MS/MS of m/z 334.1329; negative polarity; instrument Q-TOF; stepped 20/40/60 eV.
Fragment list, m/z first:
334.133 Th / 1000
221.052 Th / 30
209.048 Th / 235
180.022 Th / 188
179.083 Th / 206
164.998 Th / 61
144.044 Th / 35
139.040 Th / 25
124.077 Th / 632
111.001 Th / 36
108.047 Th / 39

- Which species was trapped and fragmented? [M-H]-
- Neutral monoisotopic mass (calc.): 335.1401
- What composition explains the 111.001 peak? C6H4Cl-
- Top-ranked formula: C17H22ClN3O2
- Candidate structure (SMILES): CC(NC(=O)NCc1nc(C(C)(C)C)co1)c1ccc(Cl)cc1
